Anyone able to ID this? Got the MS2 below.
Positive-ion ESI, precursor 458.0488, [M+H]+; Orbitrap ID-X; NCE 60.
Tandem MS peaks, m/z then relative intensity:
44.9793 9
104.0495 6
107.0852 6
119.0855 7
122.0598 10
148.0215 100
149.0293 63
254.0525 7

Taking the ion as [M+H]+, the neutral mass is 458.0488 - 1.0073 = 457.0415 Da.
Accurate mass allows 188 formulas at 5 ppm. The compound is C22H17Cl2N3O2S (-0.7 ppm, 15 rings plus double bonds).
Major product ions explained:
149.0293 C8H7NS+, loss of C14H11Cl2N2O2
148.0215 C8H6NS+, loss of C14H12Cl2N2O2
122.0598 C7H8NO+, loss of C15H10Cl2N2OS
104.0495 C7H6N+, loss of C15H12Cl2N2O2S
Fragment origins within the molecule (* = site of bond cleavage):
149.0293 *Cc1nc2ccccc2s1
148.0215 *Cc1nc2ccccc2s1
122.0598 *Nc1ccc(O*)cc1C
104.0495 *Nc1ccc(*)cc1C
Which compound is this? diflapolin, C22H17Cl2N3O2S, SMILES Cc1cc(OCc2nc3ccccc3s2)ccc1NC(=O)Nc1ccc(Cl)c(Cl)c1.
